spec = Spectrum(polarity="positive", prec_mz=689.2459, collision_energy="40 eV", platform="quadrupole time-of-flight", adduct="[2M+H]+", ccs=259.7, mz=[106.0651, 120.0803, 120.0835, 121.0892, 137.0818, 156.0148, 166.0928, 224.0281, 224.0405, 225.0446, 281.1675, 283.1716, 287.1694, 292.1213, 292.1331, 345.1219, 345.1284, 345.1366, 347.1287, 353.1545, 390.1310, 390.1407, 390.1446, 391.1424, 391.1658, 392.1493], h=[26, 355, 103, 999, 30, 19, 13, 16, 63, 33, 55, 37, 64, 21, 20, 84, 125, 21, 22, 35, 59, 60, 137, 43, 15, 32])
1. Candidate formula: C18H20N2O3S
2. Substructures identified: amide; aniline nitrogen; sulfonamide; benzene ring
3. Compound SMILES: Cc1ccc(NS(=O)(=O)c2ccc(NC(=O)C3CC3)cc2)c(C)c1
